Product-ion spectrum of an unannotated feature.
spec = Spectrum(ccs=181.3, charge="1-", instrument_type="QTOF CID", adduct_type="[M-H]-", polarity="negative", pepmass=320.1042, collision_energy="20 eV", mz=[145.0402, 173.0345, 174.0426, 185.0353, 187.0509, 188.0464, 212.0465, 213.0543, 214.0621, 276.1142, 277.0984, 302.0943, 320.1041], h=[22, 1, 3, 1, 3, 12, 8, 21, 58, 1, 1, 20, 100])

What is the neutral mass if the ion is [M-H]-? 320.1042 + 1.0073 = 321.1115 Da.
Accurate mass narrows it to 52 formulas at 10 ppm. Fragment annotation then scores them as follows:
C18H15N3O3 +0.4 ppm, 100%
C15H16FN3O4 -3.1 ppm, 100%
C12H16N7O2P +3.6 ppm, 100%
C11H12FN9O2 +5.2 ppm, 100%
Tie-break: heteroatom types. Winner C18H15N3O3 (+0.4 ppm, RDBE 13); runner-up C15H16FN3O4 needs more element kinds.
Peak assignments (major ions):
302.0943 C18H12N3O2-, loss of water (H2O)
214.0621 C11H8N3O2-, loss of C7H6O
212.0465 C11H6N3O2-, loss of C7H8O
188.0464 C9H6N3O2-, loss of C9H8O
187.0509 C10H7N2O2-, loss of C8H7NO
174.0426 C9H6N2O2-, loss of C9H8NO
145.0402 C8H5N2O-, loss of C10H9NO2
Rough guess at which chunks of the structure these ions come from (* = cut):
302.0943 *CC(Cc1ccccc1*)NC(=O)c1n[nH]c(=O)c2ccccc12
188.0464 *NC(=O)c1n[nH]c(=O)c2ccccc12
174.0426 *C(=O)c1n[nH]c(=O)c2ccccc12
145.0402 *c1n[nH]c(=O)c2ccccc12
Identified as O=C(NC1COc2ccccc2C1)c1n[nH]c(=O)c2ccccc12 (molecular formula C18H15N3O3).
